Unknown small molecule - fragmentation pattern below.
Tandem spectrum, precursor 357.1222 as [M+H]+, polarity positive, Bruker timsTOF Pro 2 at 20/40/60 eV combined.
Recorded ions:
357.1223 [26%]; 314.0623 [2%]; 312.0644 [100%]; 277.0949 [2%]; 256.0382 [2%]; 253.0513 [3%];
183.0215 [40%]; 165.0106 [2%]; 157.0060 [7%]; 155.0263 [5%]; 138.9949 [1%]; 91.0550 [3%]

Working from [M+H]+: M = 357.1222 - 1.0073 = 356.1149 Da.
Accurate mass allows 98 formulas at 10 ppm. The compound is C16H21ClN2O5 (+2.9 ppm, 7 rings plus double bonds).
Main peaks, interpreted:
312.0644 C14H15ClNO5+, loss of dimethylamine or ethylamine (C2H7N)
183.0215 C9H8ClO2+, loss of C7H14N2O3
157.0060 C7H6ClO2+, loss of C9H16N2O3
155.0263 C8H8ClO+, loss of C8H14N2O4
Interpreted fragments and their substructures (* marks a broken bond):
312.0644 *CCN(CC(=O)O)C(=O)Cc1cc(Cl)c2c(c1)OCCO2
183.0215 *Cc1cc(Cl)c2c(c1)OCCO2
So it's CN(C)CCN(CC(=O)O)C(=O)Cc1cc(Cl)c2c(c1)OCCO2, which fits C16H21ClN2O5.
